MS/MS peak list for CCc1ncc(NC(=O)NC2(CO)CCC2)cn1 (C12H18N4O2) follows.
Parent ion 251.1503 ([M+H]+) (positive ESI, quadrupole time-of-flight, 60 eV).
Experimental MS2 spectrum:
Large (> 30 %):
80.0369	82.0525	95.0604	97.0762	109.0638	124.0871	135.0430	150.0666
Medium (5–30 %):
69.0447	79.0289	80.0491	81.0445	96.0565	107.0482	107.0605	108.0554	122.0711
Small (≤ 5 %):
108.0320	123.0554	148.0508
Ion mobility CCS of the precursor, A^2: 160.6
